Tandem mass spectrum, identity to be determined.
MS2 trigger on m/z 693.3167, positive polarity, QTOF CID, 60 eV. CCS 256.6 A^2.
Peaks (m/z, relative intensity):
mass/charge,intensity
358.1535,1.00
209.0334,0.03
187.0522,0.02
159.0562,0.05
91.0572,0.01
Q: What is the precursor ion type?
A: [2M+Na]+
Q: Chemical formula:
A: C20H21N3O2
Q: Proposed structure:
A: CC(C)N(Cc1ccccc1)C(=O)Cn1ncc2ccccc2c1=O
